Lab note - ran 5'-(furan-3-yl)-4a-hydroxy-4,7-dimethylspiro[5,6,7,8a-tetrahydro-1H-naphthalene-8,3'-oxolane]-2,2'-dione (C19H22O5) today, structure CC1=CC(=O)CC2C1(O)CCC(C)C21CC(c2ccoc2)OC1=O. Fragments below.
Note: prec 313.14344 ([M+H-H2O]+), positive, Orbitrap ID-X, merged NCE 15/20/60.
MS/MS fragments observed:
55.01764 50 [C3H3O+] | 79.05401 100 [C6H7+] | 81.03326 55 [C5H5O+] | 91.05399 81 [C7H7+] | 105.06966 252 [C8H9+] | 115.05389 54 [C9H7+] | 121.06461 176 [C8H9O+] | 133.06476 65 [C9H9O+] | 158.07266 68 [C11H10O+] | 161.05968 81 [C10H9O2+] | 173.09634 71 [C12H13O+] | 179.07053 213 [C10H11O3+] | 184.08836 327 [C13H12O+] | 185.09631 50 [C13H13O+] | 199.11192 450 [C14H15O+] | 217.12272 999 [C14H17O2+] | 245.11759 158 [C15H17O3+] | 267.13856 306 [C18H19O2+] | 295.13527 103 | 313.14459 307 [C19H21O4+]
